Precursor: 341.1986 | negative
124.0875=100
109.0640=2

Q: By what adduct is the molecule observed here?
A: [M-H]-
Q: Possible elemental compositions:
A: C11H28ClFN8O (0.0 ppm), C19H26N4O2 (+0.9 ppm), C15H31FO7 (+1.4 ppm), C19H34OS2 (+2.2 ppm), C16H30ClF3N2 (+2.7 ppm); 18 CHNOPSFCl formulas within 5 ppm
Q: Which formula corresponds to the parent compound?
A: C19H26N4O2
Q: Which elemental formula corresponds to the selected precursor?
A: C19H25N4O2-
Q: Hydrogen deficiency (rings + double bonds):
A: 9
Q: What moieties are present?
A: methoxy; urea; benzene ring; pyrrolidine; pyrazole
Q: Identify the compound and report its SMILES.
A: CCc1cc(NC(=O)N2CCCC2Cc2cccc(OC)c2)n(C)n1
Q: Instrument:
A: Orbitrap ID-X
Q: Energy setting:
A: 30% (normalized)
